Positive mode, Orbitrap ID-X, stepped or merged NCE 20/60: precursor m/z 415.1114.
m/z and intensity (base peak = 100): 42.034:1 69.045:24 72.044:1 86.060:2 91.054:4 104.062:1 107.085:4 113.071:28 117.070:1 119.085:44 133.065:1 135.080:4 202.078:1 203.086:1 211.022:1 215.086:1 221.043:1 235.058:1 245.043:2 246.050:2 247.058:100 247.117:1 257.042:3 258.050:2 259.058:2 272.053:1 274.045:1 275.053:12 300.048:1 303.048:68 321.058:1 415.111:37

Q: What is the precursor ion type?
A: [M+H]+
Q: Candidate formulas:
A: C9H19F5N8OS2 (-0.5 ppm), C24H18N2O3S (+0.7 ppm), C10H20Cl2N10O4 (-1.2 ppm); 121 CHNOPSFCl formulas within 5 ppm
Q: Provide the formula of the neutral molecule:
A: C24H18N2O3S
Q: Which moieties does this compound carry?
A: benzene ring; morpholine; thiophene
Q: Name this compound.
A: LTURM34
Q: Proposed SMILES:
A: O=c1nc(N2CCOCC2)oc2c(-c3cccc4c3sc3ccccc34)cccc12
